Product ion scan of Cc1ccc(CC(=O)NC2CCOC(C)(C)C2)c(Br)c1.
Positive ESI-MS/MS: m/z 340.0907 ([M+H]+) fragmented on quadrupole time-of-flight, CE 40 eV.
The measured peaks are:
over 30%: [182.981]
5 to 30%: [69.070, 74.061, 95.086, 228.002]
up to 5%: [67.055]
CCS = 169.8
